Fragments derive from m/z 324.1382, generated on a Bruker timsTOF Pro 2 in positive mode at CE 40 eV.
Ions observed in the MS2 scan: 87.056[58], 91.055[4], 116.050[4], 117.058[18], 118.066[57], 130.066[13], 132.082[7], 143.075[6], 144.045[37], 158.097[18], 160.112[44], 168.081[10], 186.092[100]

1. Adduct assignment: [M+H]+
2. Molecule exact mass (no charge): 323.1304
3. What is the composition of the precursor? C15H22N3O3S+
4. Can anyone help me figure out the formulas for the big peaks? 186.092 C12H12NO+; 160.112 C11H14N+; 144.045 C9H6NO+; 118.066 C8H8N+; 87.056 C3H7N2O+
5. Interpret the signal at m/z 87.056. C3H7N2O+
6. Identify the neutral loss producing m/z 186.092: C3H10N2O2S
7. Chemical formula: C15H21N3O3S
8. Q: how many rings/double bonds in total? 7
9. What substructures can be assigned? amide, sulfonamide, benzene ring, indole
10. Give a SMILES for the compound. CCCn1c(C(=O)NCCNS(C)(=O)=O)cc2ccccc21
